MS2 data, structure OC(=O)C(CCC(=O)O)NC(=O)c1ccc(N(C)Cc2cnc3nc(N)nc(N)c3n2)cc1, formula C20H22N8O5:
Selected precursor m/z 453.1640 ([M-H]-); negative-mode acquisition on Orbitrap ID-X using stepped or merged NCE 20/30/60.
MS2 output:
HIGH (above 30% of base peak): m/z 132.0434 174.0651 324.1201 453.1618 [C20H21N8O5-]
MID (5-30%): m/z 106.0656 [C7H8N-] 149.0712 [C8H9N2O-] 150.0552 [C8H8NO2-] 161.0712 [C9H9N2O-] 191.1180 [C11H15N2O-] 234.1000 367.1508 409.1727 [C19H21N8O3-]
